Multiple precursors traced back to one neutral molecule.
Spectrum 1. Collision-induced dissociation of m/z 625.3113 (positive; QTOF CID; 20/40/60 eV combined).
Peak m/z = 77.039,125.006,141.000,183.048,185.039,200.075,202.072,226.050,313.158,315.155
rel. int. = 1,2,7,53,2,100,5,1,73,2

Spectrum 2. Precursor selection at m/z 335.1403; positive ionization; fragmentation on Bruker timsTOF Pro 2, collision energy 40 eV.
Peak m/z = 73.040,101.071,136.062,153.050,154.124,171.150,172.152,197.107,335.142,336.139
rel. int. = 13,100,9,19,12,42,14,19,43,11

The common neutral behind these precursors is 312.1520 from 625.3113 as [2M+H]+; 312.1511 from 335.1403 as [M+Na]+.
FORMULA	C15H24N2O3S
FRAGMENTS	from the [M+Na]+ precursor, 171.150 C9H19N2O+; 154.124 C9H16NO+; 136.062 C5H9N2NaO+; 101.071 C4H9N2O+; 73.040 C2H5N2O+
SMILES	c1(S(=O)(=O)CCCNC(=O)NC(C)C(C)C)ccccc1
